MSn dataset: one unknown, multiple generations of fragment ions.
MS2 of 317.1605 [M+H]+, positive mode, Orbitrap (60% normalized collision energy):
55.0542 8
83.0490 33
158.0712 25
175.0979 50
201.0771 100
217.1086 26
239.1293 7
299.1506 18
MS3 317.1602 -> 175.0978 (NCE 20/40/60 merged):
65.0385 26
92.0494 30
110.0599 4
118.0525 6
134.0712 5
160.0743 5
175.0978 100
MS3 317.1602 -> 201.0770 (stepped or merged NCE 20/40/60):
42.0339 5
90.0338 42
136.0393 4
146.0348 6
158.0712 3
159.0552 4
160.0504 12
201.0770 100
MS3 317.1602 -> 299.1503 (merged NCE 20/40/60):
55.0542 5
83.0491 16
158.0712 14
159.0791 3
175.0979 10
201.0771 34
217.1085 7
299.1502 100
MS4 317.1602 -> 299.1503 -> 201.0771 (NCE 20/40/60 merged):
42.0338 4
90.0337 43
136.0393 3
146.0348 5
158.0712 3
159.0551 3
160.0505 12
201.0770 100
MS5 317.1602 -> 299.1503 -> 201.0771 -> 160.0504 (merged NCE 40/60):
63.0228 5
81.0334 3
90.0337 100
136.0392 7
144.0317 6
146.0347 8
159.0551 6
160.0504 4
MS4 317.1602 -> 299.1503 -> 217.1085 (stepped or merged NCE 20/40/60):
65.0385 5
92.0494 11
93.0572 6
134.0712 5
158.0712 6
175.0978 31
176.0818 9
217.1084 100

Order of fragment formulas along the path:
C16H21N4O3+ -(C7H10O3)-> C9H11N4+
C16H21N4O3+ -(C6H12O2)-> C10H9N4O+
C16H21N4O3+ -(H2O)-> C16H19N4O2+ -(C6H10O)-> C10H9N4O+ -(C2H3N)-> C8H6N3O+
C16H21N4O3+ -(H2O)-> C16H19N4O2+ -(C5H6O)-> C11H13N4O+
Formula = C16H20N4O3
Smiles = Cn1cnnc1-c1cccc(NC(=O)CC(C)(C)CC(=O)O)c1
